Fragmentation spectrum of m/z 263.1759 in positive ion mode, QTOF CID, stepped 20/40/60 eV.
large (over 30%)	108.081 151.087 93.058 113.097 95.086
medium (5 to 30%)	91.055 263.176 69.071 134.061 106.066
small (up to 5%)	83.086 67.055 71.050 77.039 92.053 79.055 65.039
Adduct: [M+H]+
Formula: C15H22N2O2
Smiles: Cc1c(NC(C)C2CCOCC2)cccc1C(N)=O
